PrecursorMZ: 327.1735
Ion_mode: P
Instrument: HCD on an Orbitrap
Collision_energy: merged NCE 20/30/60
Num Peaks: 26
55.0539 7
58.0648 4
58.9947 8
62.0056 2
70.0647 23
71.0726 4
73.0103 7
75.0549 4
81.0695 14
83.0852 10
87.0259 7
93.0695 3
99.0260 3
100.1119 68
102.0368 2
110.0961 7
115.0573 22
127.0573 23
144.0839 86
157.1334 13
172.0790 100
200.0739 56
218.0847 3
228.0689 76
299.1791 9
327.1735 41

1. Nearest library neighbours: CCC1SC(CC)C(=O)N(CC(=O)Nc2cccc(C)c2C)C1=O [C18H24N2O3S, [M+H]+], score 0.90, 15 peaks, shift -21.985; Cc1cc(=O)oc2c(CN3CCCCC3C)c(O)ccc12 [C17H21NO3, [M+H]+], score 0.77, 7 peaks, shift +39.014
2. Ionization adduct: [M+H]+
3. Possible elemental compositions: C16H26N2O3S (-0.6 ppm), C17H19FN6 (+2.1 ppm), C13H27FN2O4S (-4.1 ppm); 21 CHNOPSFCl formulas within 5 ppm
4. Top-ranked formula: C16H26N2O3S
5. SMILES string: CCC1SC(CC)C(=O)N(CC(=O)NC2CCCCC2)C1=O
6. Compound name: N-cyclohexyl-2-(2,6-diethyl-3,5-dioxothiomorpholin-4-yl)acetamide
